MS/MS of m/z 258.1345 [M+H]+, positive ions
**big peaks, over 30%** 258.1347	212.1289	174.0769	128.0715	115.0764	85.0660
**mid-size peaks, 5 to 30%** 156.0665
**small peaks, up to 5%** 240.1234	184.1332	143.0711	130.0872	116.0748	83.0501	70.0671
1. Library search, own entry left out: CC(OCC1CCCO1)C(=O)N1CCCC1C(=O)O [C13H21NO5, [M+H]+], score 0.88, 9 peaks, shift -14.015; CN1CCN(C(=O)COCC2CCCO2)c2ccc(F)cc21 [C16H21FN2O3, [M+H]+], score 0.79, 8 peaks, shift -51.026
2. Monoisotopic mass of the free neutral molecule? 257.1263
3. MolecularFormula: C12H19NO5
4. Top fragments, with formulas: 174.0769 C7H12NO4+, 128.0715 C6H10NO2+, 115.0764 C6H11O2+
5. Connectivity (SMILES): O=C(O)C1CCCN1C(=O)COCC1CCCO1
6. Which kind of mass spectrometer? Bruker timsTOF Pro 2
7. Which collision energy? 20 eV
8. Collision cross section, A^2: 155.6
